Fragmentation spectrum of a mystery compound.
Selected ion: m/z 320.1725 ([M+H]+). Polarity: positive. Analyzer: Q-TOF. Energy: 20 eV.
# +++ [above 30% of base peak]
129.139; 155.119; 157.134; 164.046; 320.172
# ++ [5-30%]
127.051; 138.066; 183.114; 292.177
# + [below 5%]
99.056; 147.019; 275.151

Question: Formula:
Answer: C15H21N5O3
Question: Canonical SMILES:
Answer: CC(C)CC1C(=O)NCCN1C(=O)Nc1cccc(C(N)=O)n1
